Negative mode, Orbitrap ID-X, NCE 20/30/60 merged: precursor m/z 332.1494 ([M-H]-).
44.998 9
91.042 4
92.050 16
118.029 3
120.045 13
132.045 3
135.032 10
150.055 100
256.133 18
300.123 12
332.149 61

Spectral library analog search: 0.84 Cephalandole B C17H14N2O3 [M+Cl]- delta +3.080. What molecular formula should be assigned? C18H23NO5. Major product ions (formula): 256.133 C16H18NO2-, 150.055 C8H8NO2-, 92.050 C6H6N-. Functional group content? carboxylic acid, ester, amide, methoxy, benzene ring. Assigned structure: COC(=O)c1ccccc1NC(=O)C1CCC(C)(C(=O)O)C1(C)C.
